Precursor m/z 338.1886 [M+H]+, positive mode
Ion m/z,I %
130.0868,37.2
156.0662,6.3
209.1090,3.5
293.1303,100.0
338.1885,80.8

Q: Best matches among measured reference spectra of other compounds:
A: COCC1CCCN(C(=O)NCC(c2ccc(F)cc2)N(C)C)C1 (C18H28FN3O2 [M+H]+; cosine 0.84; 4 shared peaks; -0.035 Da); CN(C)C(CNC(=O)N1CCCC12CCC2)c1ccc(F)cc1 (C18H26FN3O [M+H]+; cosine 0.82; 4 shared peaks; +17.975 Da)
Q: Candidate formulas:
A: C17H27N3O2S (-3.2 ppm), C17H24FN3O3 (+3.4 ppm), C15H21F2N7 (-3.9 ppm); 31 CHNOPSFCl formulas within 10 ppm
Q: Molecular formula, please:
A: C17H24FN3O3
Q: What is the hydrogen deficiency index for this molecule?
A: 7
Q: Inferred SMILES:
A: CN(C)Cc1ccc(CNC(=O)N2CC3COCC(C2)O3)cc1F
Q: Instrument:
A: Bruker timsTOF Pro 2
Q: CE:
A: 20 eV
Q: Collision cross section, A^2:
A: 179.9
